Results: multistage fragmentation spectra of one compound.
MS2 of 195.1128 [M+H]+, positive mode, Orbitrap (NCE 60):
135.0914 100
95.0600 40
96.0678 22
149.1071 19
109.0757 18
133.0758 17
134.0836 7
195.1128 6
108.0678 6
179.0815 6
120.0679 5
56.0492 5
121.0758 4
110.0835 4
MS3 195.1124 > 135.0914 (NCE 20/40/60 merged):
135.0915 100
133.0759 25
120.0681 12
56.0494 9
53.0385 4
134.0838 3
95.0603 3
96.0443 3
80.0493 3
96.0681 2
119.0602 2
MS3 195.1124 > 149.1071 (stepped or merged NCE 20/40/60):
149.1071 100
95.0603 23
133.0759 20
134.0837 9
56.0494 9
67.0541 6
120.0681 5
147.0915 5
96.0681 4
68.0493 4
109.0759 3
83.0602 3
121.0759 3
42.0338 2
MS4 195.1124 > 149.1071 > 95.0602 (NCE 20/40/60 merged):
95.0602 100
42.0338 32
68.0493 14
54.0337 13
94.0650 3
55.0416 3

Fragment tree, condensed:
C10H15N2O2+ -(C2H4O2)-> C8H11N2+
C10H15N2O2+ -(CH2O2)-> C9H13N2+ -(C4H6)-> C5H7N2+
Question: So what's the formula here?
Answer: C10H14N2O2
Question: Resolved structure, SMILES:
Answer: Cc1cn2c(n1)C(C)CC(C(=O)O)C2
